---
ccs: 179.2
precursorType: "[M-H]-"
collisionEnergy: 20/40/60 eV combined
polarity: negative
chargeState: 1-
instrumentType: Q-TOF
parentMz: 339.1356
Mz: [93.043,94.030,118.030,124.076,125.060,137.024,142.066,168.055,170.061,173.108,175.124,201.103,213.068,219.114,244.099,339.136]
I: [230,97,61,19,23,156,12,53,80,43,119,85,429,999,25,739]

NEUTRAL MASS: 340.1423
PRECURSOR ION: C19H19N2O4-
FRAGMENTS: 213.068 C12H9N2O2-, 201.103 C12H13N2O-, 170.061 C11H8NO-, 137.024 C7H5O3-, 94.030 C5H4NO-
FORMULA: C19H20N2O4
RDBE: 11
GROUPS: carboxylic acid, amide, benzene ring, pyridine
SMILES: c1cccc(Oc2cccnc2)c1C(=O)NC1CCC(C(=O)O)CC1
